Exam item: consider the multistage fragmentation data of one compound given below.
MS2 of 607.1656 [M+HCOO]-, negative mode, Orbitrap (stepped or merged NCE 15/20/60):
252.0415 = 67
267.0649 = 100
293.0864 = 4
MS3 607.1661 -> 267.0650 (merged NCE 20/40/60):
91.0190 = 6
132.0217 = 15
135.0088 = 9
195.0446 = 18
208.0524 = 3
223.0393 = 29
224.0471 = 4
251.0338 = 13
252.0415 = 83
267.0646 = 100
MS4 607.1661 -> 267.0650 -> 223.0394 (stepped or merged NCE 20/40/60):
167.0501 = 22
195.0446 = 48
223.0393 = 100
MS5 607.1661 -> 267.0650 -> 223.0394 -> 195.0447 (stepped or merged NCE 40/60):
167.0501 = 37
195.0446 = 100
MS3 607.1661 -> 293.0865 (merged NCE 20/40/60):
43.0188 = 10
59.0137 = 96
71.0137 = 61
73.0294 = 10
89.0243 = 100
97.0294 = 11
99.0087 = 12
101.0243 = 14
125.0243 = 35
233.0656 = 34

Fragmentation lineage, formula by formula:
C28H31O15- -(C12H20O11)-> C16H11O4- -(C2H4O)-> C14H7O3- -(CO)-> C13H7O2-
C28H31O15- -(C17H14O6)-> C11H17O9-
formula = C27H30O13
class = Phenylpropanoids and polyketides > Isoflavonoids > Isoflavonoid O-glycosides
smiles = COc1ccc(-c2coc3cc(OC4OC(COC5OCC(O)(CO)C5O)C(O)C(O)C4O)ccc3c2=O)cc1
name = 4'-Methoxy-7-[6-O-D-apio-beta-D-furanosyl-beta-D-glucopyranosyloxy]isoflavone
reported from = Glycosmis pentaphylla
